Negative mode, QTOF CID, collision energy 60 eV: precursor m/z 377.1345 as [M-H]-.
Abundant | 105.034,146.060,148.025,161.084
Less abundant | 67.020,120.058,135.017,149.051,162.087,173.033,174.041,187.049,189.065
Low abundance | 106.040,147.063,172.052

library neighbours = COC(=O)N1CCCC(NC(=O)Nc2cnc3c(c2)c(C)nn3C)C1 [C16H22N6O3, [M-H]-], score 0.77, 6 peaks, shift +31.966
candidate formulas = C17H17F3N6O (+0.5 ppm), C21H24ClFO3 (+5.2 ppm), C11H28ClFN6OS2 (-5.5 ppm); 123 CHNOPSFCl formulas within 10 ppm
formula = C17H17F3N6O
fragments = 189.065 C8H8F3N2-; 187.049 C8H6F3N2-; 67.020 C4H3O-
groups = amide; pyridine; imidazole; pyrazole; trifluoromethyl
smiles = Cc1nn(C)c2ncc(NC(=O)C3CCn4c(cnc4C(F)(F)F)C3)cc12
